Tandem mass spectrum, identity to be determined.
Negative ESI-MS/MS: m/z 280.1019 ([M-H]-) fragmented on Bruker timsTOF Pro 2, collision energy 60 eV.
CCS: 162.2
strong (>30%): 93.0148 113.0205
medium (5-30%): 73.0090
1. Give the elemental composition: C12H13F2N5O
2. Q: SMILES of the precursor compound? Cn1ncnc1CNC(=O)NCc1cc(F)cc(F)c1
